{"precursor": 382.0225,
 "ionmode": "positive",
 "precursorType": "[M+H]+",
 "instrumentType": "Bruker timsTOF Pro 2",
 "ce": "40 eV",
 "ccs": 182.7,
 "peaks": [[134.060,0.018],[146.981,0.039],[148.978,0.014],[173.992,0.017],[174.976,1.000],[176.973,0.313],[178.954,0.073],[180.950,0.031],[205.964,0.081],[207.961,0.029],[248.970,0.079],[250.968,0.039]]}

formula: C16H10ClF2N3O2S
smiles: c1(C(=O)Nc2nc(-c3cccc(OC)c3)ns2)cc(F)c(F)cc1Cl
